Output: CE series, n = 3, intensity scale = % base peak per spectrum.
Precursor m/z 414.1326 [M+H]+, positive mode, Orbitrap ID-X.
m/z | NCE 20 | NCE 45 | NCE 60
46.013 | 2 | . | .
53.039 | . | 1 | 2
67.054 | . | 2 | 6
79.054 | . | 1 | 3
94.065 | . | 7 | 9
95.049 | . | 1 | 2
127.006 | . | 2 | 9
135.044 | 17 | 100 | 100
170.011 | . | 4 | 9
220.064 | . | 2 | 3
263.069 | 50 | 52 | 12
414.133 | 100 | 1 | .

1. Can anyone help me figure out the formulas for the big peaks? 263.069 C12H12ClN4O+
2. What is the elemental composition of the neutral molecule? C20H20ClN5O3
3. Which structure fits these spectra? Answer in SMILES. O=C(NCc1ccc2c(c1)OCO2)C1CCCN(c2nnc3c(Cl)cccn23)C1
4. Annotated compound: N-[(2H-1,3-BENZODIOXOL-5-YL)METHYL]-1-{8-CHLORO-[1,2,4]TRIAZOLO[4,3-A]PYRIDIN-3-YL}PIPERIDINE-3-CARBOXAMIDE
